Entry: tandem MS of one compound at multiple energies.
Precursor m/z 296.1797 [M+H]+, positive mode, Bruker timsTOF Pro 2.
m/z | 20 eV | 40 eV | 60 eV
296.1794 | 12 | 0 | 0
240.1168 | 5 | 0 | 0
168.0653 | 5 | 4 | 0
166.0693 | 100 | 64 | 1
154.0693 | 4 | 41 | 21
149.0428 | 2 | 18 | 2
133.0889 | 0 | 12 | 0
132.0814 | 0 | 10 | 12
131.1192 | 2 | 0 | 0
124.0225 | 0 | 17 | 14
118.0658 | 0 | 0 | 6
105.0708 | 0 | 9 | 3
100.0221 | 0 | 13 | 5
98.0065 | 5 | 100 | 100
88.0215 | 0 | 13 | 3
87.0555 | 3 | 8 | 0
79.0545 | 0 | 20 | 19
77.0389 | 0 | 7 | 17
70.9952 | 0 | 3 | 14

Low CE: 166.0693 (C9H12NS+) most intense. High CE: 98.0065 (C4H4NS+) most intense.
Which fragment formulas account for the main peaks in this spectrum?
166.0693 C9H12NS+; 154.0693 C8H12NS+; 149.0428 C9H9S+; 124.0225 C6H6NS+; 100.0221 C4H6NS+; 98.0065 C4H4NS+; 79.0545 C6H7+
What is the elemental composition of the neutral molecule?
C15H25N3OS
Structure, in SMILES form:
CC(C)(C)N(CC(N)=O)Cc1cnc(C2CCCC2)s1
